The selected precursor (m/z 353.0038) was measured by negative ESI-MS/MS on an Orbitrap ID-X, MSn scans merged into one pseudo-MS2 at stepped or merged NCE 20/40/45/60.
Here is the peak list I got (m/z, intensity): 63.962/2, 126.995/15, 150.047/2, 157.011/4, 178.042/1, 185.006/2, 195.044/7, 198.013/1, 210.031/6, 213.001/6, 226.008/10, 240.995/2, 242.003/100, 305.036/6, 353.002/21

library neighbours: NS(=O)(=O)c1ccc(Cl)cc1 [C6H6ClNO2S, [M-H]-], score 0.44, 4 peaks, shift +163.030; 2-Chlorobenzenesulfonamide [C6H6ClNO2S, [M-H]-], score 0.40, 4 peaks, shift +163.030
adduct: [M-H]-
formula: C19H11ClO3S
fragments: 242.003 C13H6O3S-; 226.008 C13H6O2S-; 195.044 C13H7O2-
rdbe: 14
groups: ketone, benzene ring, aryl chloride
name: 2-[(4-chlorophenyl)sulfinyl]-3-hydroxy-1H-phenalen-1-one
smiles: O=C1C([S+]([O-])c2ccc(Cl)cc2)=C(O)c2cccc3cccc1c23
